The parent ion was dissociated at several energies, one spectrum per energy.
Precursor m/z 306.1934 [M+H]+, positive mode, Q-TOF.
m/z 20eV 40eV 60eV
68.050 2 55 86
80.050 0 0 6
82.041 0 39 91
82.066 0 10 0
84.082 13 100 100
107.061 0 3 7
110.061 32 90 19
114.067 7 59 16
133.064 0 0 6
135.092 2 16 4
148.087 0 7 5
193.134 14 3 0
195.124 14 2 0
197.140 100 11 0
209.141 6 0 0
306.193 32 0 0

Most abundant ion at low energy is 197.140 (C9H17N4O+); at high energy it is 84.082 (C5H10N+).
{"fragments": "197.140 C9H17N4O+, 195.124 C9H15N4O+, 193.134 C11H17N2O+, 135.092 C8H11N2+, 114.067 C4H8N3O+, 110.061 C6H8NO+, 84.082 C5H10N+, 82.066 C5H8N+", "formula": "C15H23N5O2", "smiles": "COCc1n[nH]c(C2CCCCN2Cc2c(C)noc2C)n1"}
